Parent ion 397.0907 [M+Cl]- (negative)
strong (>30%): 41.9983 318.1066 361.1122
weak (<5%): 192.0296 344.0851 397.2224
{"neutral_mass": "362.1213", "formula": "C17H19FN4O2S", "precursor_ion": "C17H19ClFN4O2S-", "fragments": "361.1122 C17H18FN4O2S-; 318.1066 C16H17FN3OS-; 41.9983 CNO-", "rdbe": "10", "class": "Thiophene carboxylic acids and derivatives", "groups": "amide; secondary amine; urea; benzene ring; piperidine; thiophene; aryl fluoride", "smiles": "NC(=O)Nc1cc(-c2cccc(F)c2)sc1C(=O)NC1CCCNC1", "instrument": "Orbitrap ID-X", "collision_energy": "NCE 20"}
